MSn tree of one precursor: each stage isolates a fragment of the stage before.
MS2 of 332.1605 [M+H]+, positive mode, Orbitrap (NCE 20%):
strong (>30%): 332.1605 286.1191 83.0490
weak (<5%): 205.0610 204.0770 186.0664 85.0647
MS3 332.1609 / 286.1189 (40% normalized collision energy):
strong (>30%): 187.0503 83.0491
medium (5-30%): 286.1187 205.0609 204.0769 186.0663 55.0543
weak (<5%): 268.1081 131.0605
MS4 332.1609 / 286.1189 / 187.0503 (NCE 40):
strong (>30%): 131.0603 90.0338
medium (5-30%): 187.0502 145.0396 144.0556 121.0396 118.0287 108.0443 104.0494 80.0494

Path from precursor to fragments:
C17H22N3O4+, minus C2H6O gives C15H16N3O3+, minus C5H9NO gives C10H7N2O2+
{"formula": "C17H21N3O4", "smiles": "c12nc(C)cc(=O)n1cccc2C(=O)NC1CCOCC1OCC"}
